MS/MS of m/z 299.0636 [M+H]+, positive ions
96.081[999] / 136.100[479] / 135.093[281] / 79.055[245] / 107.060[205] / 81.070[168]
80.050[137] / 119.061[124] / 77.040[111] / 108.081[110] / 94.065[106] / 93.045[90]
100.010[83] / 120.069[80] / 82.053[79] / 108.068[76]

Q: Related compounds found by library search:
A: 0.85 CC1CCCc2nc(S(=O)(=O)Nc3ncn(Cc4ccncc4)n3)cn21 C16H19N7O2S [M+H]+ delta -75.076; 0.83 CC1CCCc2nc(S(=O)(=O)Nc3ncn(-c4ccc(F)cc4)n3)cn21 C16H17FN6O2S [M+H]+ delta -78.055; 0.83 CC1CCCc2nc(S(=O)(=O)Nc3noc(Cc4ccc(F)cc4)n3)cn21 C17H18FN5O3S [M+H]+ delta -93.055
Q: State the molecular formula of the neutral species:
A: C11H14N4O2S2
Q: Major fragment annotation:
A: 136.100 C8H12N2+; 135.093 C8H11N2+; 119.061 C7H7N2+; 107.060 C6H7N2+; 93.045 C5H5N2+
Q: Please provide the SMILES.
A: CC1CCCc2nc(S(=O)(=O)Nc3nccs3)cn21
Q: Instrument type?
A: Bruker timsTOF Pro 2
Q: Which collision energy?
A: 60 eV
Q: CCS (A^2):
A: 167.7
